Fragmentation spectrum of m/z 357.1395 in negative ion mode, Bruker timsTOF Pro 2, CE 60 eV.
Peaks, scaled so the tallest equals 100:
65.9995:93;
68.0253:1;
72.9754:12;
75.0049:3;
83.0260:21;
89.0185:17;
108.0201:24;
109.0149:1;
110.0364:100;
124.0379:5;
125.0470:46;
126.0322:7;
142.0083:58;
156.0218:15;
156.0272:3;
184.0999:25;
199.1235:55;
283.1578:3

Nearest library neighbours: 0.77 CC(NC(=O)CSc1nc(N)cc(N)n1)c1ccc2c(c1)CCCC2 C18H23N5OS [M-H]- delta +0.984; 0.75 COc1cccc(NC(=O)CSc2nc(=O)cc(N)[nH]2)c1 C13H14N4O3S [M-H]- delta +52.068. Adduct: [M-H]-. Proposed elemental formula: C18H22N4O2S. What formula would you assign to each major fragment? 142.0083 C4H4N3OS-, 110.0364 C4H4N3O-, 108.0201 C4H2N3O-, 72.9754 C2HOS-. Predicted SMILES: CC(NC(=O)CSc1nc(N)cc(=O)[nH]1)c1ccc2c(c1)CCCC2.
